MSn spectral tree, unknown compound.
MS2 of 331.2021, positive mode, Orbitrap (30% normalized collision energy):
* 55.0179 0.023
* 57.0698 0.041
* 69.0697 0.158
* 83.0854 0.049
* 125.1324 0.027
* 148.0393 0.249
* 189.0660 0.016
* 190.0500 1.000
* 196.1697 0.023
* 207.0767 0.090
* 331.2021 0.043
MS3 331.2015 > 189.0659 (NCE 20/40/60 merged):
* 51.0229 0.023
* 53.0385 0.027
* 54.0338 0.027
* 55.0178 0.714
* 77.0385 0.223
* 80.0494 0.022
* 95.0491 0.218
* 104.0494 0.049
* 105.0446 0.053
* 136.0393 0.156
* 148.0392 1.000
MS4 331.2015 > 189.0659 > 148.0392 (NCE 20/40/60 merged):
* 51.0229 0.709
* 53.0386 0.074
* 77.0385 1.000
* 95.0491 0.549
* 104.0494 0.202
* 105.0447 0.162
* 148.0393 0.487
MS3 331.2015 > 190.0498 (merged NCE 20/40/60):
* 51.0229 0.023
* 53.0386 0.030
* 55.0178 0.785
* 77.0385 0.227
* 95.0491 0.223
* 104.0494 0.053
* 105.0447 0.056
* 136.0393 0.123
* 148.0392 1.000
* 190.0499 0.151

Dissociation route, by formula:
C19H27N2O3+ -(C9H18O)-> C10H9N2O2+ -(C2H3N)-> C8H6NO2+
C19H27N2O3+ -(C9H19N)-> C10H8NO3+
Adduct	[M+H]+
Formula	C19H26N2O3
Class	Benzoxazoles / Benzoxazolones
Smiles	CC1CC(NC(=O)CCn2c(=O)oc3ccccc32)CC(C)(C)C1
